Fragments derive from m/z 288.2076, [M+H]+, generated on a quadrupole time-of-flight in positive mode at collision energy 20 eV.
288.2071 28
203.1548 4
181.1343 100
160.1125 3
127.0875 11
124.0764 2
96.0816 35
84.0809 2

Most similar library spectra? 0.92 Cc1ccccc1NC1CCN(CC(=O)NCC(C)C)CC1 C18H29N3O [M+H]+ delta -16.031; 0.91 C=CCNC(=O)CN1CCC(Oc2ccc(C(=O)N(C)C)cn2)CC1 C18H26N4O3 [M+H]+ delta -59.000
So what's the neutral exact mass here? 287.1998
State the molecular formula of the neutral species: C17H25N3O
Groups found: amide, tertiary amine, aniline nitrogen, benzene ring, piperidine
Any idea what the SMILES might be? C=CCNC(=O)CN1CCC(Nc2ccc(C)cc2)CC1
Structure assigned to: 2-{4-[(4-methylphenyl)amino]piperidin-1-yl}-N-(prop-2-en-1-yl)acetamide
